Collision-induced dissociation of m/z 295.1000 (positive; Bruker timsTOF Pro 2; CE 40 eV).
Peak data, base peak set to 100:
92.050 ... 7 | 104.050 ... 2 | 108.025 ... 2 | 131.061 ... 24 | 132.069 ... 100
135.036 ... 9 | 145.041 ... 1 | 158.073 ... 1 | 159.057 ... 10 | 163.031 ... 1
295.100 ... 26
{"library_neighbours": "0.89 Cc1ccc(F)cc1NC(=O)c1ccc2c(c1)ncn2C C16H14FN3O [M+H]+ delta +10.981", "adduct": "[M+H]+", "neutral_mass": "294.0917", "formula": "C16H11FN4O", "fragments": "159.057 C9H7N2O+; 135.036 C7H4FN2+", "groups": "amide, nitrile, benzene ring, imidazole, aryl fluoride", "smiles": "c1cc2c(cc1C(=O)Nc1ccc(F)c(C#N)c1)ncn2C"}
